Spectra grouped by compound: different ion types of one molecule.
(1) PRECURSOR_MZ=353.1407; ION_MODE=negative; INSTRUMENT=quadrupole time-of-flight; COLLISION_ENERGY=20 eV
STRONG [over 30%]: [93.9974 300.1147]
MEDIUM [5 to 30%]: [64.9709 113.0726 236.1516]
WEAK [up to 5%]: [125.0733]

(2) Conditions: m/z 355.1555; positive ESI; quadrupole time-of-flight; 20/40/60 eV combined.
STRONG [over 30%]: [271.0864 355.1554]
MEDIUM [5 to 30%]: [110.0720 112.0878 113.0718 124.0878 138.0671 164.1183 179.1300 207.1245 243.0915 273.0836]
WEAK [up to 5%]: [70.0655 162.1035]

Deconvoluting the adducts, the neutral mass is 354.1480 from 353.1407 as [M-H]-, 354.1482 from 355.1555 as [M+H]+.
Formula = C14H22N6O3S
Fragments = from the [M+H]+ precursor, 271.0864 C10H15N4O3S+; 243.0915 C9H15N4O2S+; 179.1300 C9H15N4+; 124.0878 C6H10N3+; 112.0878 C5H10N3+
Smiles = N#CCCN(C)S(=O)(=O)NC1CCCN(c2cc(C)nn2C)C1=O
